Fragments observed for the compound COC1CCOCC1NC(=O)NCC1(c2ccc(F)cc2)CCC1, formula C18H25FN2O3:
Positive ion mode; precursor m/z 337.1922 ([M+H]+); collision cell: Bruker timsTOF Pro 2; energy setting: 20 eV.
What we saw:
83.0500 / 4 = C5H7O+;
100.0763 / 32 = C5H10NO+;
132.1026 / 100 = C6H14NO2+;
163.0923 / 2 = C11H12F+;
305.1668 / 8 = C17H22FN2O2+;
337.1928 / 22 = C18H26FN2O3+
Ion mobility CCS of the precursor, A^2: 172.2
